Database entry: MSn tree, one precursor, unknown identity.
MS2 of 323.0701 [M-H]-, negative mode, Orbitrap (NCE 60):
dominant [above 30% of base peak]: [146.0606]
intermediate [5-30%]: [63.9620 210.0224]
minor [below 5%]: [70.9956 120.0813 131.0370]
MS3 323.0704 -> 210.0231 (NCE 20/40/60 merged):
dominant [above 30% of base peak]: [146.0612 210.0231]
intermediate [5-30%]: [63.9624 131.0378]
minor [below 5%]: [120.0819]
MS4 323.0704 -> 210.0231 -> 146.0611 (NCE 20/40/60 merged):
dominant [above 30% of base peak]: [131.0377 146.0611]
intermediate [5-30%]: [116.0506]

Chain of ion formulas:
C14H15N2O5S- -(C5H7NO2)-> C9H8NO3S- -(O2S)-> C9H8NO-
What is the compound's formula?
C14H16N2O5S
Enter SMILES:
C1CC(C(=O)O)N(S(=O)(=O)c2ccc3c(c2)CC(=O)N3C)C1
